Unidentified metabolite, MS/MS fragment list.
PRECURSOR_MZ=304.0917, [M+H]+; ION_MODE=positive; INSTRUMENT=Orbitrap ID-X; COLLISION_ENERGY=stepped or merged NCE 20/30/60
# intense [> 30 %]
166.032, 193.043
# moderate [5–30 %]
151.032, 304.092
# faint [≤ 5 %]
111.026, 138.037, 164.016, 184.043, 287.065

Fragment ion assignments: 193.043 C9H9N2OS+; 151.032 C7H7N2S+. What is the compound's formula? C15H14FN3OS. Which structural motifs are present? aniline nitrogen; benzene ring; thiophene; pyrimidine; aryl fluoride. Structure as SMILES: Cc1sc2nc(CNc3ccc(F)cc3)[nH]c(=O)c2c1C.
